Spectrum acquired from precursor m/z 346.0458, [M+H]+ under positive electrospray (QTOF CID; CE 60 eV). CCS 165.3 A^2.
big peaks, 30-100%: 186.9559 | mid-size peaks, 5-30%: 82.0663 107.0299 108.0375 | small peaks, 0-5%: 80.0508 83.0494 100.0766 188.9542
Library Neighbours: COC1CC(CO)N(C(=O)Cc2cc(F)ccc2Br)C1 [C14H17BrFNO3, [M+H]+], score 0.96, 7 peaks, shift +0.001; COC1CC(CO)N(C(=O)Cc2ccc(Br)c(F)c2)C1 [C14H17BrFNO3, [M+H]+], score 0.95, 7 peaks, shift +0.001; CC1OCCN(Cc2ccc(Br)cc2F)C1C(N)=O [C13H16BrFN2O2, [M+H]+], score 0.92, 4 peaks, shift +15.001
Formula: C14H17BrFNO3
Fragments: 186.9559 C7H5BrF+, 108.0375 C7H5F+, 107.0299 C7H4F+, 100.0766 C5H10NO+, 82.0663 C5H8N+
Groups: amide, alcohol, methoxy, benzene ring, pyrrolidine, aryl fluoride, aryl bromide
Smiles: c1c(F)ccc(CC(=O)N2CC(OC)CC2CO)c1Br
